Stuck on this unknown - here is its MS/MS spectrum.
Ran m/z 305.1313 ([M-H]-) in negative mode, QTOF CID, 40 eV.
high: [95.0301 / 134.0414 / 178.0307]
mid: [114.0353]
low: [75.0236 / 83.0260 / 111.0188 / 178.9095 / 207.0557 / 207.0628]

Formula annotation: C16H19FN2O3
In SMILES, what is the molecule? O=C(NCC(=O)N1CC2(CCOCC2)C1)c1cccc(F)c1
